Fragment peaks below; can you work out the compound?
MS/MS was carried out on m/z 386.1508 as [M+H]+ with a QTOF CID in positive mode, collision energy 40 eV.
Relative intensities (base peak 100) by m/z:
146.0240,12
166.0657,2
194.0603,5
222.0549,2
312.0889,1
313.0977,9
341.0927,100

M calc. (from [M+H]+): 386.1508 - 1.0073 = 385.1435 Da
Got 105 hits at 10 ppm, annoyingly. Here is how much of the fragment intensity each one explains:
C15H21ClFN7O2 +1.5 ppm, 94%
C14H21FN7O3P +2.0 ppm, 94%
C23H19N3O3 +2.3 ppm, 99%
C13H17F2N9O3 +3.3 ppm, 96%
Top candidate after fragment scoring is C23H19N3O3 at +2.3 ppm with RDBE 16.
The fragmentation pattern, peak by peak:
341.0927 C21H13N2O3+, loss of dimethylamine or ethylamine (C2H7N)
313.0977 C20H13N2O2+, loss of C3H7NO
194.0603 C13H8NO+, loss of C10H12N2O2
146.0240 C8H4NO2+, loss of C15H16N2O
Cleaved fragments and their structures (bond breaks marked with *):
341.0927 *C(=O)c1ccccc1NC(=O)c1cc(-c2ccco2)nc2ccccc12
313.0977 *c1ccccc1NC(=O)c1cc(-c2ccco2)nc2ccccc12
194.0603 *c1cc(-c2ccco2)nc2ccccc12
146.0240 *C(=O)Nc1ccccc1C(*)=O
Name: N-[2-(dimethylcarbamoyl)phenyl]-2-(furan-2-yl)quinoline-4-carboxamide; Formula: C23H19N3O3; SMILES: CN(C)C(=O)c1ccccc1NC(=O)c1cc(-c2ccco2)nc2ccccc12
